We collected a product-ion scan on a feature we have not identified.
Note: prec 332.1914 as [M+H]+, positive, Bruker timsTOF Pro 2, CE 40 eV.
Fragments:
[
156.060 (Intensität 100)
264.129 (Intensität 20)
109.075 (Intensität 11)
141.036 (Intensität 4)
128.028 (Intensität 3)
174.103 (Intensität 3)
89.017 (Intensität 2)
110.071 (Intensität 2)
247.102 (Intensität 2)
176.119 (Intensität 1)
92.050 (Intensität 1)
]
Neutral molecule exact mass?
331.1831
Proposed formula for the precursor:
C17H26N5S+
m/z 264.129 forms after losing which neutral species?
C5H8
Molecular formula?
C17H25N5S
Report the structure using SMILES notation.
CSc1nnc(CCCNc2cc(C)ccn2)n1C1CCCC1
